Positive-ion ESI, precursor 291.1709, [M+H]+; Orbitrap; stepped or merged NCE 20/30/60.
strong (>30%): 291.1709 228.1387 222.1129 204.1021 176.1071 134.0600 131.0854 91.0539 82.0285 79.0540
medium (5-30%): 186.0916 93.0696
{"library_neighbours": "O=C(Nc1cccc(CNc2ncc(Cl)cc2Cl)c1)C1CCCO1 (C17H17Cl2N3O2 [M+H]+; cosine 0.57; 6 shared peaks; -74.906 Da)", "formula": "C16H22N2O3", "fragments": "228.1387 C15H18NO+; 204.1021 C12H14NO2+; 176.1071 C11H14NO+; 134.0600 C8H8NO+; 93.0696 C7H9+; 91.0539 C7H7+; 82.0285 C4H4NO+; 79.0540 C6H7+", "rdbe": "7", "smiles": "CC(=CC=CC=CCc1cnco1)C(O)C(C)(C)C(N)=O", "name": "Phthoxazolin", "main_family": "Streptomycetaceae"}
